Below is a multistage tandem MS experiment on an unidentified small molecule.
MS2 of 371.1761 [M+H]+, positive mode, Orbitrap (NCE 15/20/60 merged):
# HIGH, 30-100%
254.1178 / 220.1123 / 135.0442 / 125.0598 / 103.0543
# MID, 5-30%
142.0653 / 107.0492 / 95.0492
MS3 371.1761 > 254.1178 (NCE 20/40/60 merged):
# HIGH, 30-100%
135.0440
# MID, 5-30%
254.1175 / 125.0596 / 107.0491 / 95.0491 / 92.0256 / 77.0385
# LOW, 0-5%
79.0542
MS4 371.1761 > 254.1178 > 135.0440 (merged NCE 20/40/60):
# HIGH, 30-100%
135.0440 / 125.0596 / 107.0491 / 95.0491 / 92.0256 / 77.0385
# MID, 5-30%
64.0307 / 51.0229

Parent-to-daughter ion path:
C24H23N2O2+ -(C8H7N)-> C16H16NO2+ -(C8H9N)-> C8H7O2+
{"formula": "C24H22N2O2", "smiles": "COc1cccc(C(=O)NCC(c2ccccc2)c2c[nH]c3ccccc23)c1"}
